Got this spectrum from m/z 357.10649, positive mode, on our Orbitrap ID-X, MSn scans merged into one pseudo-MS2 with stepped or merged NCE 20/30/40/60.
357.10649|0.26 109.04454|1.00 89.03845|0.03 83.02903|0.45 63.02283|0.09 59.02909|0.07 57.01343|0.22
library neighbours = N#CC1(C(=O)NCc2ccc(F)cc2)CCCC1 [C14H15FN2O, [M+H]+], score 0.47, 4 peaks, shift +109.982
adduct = [M+H]+
candidate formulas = C9H15F3N8O2S (+0.4 ppm), C19H17FN2O2S (-0.7 ppm), C10H17FN4O9 (+3.5 ppm); 56 CHNOPSFCl formulas within 5 ppm
formula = C19H17FN2O2S
smiles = CCOc1ccc(-n2ccnc(SCc3ccccc3F)c2=O)cc1
